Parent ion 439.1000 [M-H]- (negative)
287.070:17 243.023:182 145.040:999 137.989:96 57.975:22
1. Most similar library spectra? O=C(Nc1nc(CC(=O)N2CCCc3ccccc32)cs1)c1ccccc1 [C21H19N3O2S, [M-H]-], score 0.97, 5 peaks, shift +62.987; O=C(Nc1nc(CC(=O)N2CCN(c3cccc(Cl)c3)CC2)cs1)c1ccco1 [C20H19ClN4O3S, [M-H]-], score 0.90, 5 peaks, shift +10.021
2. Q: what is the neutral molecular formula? C22H21ClN4O2S
3. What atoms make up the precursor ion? C22H20ClN4O2S-
4. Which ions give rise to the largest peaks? 243.023 C12H7N2O2S-
5. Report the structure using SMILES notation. O=C(Nc1nc(CC(=O)N2CCN(c3ccccc3Cl)CC2)cs1)c1ccccc1
6. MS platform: Orbitrap ID-X
7. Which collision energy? NCE 60%
